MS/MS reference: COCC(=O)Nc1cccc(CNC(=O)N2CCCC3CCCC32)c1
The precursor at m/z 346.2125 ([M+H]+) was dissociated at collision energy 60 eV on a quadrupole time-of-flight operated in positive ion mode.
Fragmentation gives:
 m/z (Th)   rel_int       Ion
-----------------------------
   65.038       101     C5H5+
   67.054      1000     C5H7+
   77.038        69     C6H5+
   79.054       184     C6H7+
   81.070       359     C6H9+
   91.054       374     C7H7+
   96.081       136   C6H10N+
  105.070        97     C8H9+
  106.065       335    C7H8N+
  107.073       257    C7H9N+
  109.101       855    C8H13+
  110.073       191
  118.065       375    C8H8N+
  120.081       240   C8H10N+
  124.112       142   C8H14N+
  126.128       395   C8H16N+
  134.097        87   C9H12N+
  135.068       346   C8H9NO+
  150.092       255  C9H12NO+
  152.108        90  C9H14NO+
CCS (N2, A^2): 182.9
